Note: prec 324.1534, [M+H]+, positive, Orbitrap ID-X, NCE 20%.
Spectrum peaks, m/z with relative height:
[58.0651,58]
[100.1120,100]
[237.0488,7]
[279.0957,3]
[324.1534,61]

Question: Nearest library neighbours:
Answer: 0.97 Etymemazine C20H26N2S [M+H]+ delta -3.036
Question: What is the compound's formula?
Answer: C19H21N3S
Question: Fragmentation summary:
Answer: 237.0488 C14H9N2S+, 100.1120 C6H14N+, 58.0651 C3H8N+
Question: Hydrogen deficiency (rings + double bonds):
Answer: 11
Question: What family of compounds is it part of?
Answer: Benzothiazines / Phenothiazines
Question: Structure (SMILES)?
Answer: CC(CN(C)C)CN1c2ccccc2Sc2ccc(C#N)cc21
Question: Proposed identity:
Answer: Cyamemazine
